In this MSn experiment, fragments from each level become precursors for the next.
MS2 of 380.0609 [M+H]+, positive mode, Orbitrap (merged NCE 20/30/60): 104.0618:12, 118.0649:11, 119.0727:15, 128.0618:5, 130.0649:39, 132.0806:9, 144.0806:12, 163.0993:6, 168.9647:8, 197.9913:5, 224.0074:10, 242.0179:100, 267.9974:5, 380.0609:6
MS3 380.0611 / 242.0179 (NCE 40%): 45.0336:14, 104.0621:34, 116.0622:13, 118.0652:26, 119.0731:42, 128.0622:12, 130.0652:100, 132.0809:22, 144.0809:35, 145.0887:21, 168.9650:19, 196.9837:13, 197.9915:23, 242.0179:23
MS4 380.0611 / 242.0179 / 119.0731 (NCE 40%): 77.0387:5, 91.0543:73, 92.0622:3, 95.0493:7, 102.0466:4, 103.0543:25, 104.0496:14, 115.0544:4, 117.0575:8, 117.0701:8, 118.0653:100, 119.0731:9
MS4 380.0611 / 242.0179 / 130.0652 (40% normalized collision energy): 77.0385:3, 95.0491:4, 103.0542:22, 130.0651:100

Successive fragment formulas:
C16H19BrN3O3+, minus C6H6N2O2 gives C10H13BrNO+, minus CH5BrO gives C9H8N+
Formula	C16H18BrN3O3
Smiles	Cc1cc(CNC(=O)N2CCOC(c3ccccc3Br)C2)on1
